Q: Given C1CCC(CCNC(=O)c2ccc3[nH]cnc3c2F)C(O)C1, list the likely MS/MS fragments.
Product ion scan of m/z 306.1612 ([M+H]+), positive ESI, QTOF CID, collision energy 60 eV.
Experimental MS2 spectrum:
108.025 [31]
115.030 [3] [C7H3N2+]
117.045 [3]
135.036 [81] [C7H4FN2+]
137.052 [7] [C7H6FN2+]
163.031 [100] [C8H4FN2O+]
